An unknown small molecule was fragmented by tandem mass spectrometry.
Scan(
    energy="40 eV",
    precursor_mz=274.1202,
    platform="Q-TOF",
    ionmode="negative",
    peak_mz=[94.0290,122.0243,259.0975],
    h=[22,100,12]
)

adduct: [M-H]-
formula: C14H17N3O3
smiles: COc1ccc(NC(=O)CCc2cnn(C)c2)cc1O
